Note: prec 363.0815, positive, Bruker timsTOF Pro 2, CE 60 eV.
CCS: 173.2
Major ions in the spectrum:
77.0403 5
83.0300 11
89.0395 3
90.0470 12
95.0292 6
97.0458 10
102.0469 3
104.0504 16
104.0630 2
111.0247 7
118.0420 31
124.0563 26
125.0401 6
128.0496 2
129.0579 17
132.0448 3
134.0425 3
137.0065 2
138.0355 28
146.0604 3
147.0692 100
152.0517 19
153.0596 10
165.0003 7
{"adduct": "[M+H]+", "formula": "C17H15FN2O4S", "smiles": "O=C1NCCc2ccc(S(=O)(=O)N3CCOc4cc(F)ccc43)cc21"}
